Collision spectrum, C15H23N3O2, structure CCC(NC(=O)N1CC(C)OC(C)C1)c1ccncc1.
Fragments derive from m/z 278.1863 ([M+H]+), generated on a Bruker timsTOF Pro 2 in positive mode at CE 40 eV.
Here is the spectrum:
79.042(14)
84.045(2)
98.097(7)
106.053(22)
116.107(3)
120.081(3)
134.048(63)
135.092(6)
163.087(100)
Collision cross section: 175.4
